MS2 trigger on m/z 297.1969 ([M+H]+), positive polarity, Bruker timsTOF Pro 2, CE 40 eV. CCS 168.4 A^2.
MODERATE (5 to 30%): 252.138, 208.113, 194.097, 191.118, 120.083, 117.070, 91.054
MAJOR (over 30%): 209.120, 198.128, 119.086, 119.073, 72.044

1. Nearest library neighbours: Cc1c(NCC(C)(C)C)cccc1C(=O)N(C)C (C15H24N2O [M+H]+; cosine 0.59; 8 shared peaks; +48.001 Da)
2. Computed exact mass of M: 296.1889
3. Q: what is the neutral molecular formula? C19H24N2O
4. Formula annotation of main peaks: 209.120 C15H15N+, 119.086 C9H11+, 72.044 C3H6NO+
5. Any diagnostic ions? 91.054 = benzyl/tropylium
6. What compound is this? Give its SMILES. CN(C)C(=O)c1ccc(C)c(NCCc2ccc(C)cc2)c1
